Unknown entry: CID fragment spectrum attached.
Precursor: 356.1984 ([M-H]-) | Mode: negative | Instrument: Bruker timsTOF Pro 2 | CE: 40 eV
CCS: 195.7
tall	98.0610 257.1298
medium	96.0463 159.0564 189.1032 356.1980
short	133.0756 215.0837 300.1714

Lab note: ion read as [M-H]-, so M = 356.1984 + 1.0073 = 357.2057 Da.
Candidates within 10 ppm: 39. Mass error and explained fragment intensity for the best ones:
C13H27N9OS -0.7 ppm, 100%
C20H27N3O3 +1.2 ppm, 100%
C16H23N9O +8.7 ppm, 100%
Tie-break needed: C20H27N3O3 = C16H23N9O on fragment coverage. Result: C20H27N3O3 (+1.2 ppm, RDBE 9).
Candidate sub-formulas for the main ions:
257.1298 C15H17N2O2-, loss of C5H9NO
189.1032 C11H13N2O-, loss of C9H13NO2
159.0564 C9H7N2O-, loss of C11H19NO2
98.0610 C5H8NO-, loss of C15H18N2O2
96.0463 C5H6NO-, loss of C15H20N2O2
The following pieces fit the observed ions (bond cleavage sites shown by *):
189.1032 *Nc1cccc(N2CCCCC2=O)c1
The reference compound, CC(CC(=O)Nc1cccc(N2CCCCC2=O)c1)N1CCCCC1=O, has the formula C20H27N3O3.
